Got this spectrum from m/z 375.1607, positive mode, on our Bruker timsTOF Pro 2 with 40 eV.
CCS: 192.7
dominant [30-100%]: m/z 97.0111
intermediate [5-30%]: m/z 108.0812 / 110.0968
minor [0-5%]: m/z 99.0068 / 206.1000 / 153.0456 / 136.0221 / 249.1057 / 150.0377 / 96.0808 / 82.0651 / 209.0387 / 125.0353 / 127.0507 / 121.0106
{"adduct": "[M+H]+", "formula": "C17H22N6O2S", "smiles": "NC(=O)Cn1cc(C(=O)N(Cc2ccsc2)C2CC23CCNCC3)nn1"}
